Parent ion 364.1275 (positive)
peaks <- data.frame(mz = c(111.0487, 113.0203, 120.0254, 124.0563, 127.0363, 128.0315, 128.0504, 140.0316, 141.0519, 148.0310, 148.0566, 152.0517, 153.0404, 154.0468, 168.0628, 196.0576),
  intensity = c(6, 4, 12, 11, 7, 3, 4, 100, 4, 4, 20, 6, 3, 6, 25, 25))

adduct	[M+H]+
formula	C18H16F3N3O2
fragments	154.0468 C8H6F2N+
groups	amide; lactam; benzene ring; pyridine; aryl fluoride
smiles	O=C(CCc1cncc(F)c1)NC1CC(=O)N(c2c(F)cccc2F)C1
instrument	Bruker timsTOF Pro 2
collision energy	60 eV
ccs	172.5
